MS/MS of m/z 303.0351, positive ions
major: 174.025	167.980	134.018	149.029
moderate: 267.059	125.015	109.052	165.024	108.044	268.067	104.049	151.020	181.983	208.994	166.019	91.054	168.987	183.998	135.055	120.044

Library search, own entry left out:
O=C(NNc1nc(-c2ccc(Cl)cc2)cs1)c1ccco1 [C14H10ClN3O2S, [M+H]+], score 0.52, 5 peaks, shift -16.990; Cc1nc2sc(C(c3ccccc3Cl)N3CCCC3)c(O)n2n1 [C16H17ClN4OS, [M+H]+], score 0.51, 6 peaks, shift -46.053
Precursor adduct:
[M+H]+
Formula:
C15H11ClN2OS
Precursor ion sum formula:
C15H12ClN2OS+
What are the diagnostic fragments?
125.015 = chlorobenzyl
Can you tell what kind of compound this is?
Benzene and substituted derivatives / Aniline and substituted anilines
SMILES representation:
Oc1ccc(Nc2nc(-c3ccc(Cl)cc3)cs2)cc1
Library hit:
SKI II
Which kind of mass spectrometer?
Orbitrap ID-X
Energy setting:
60% (normalized)
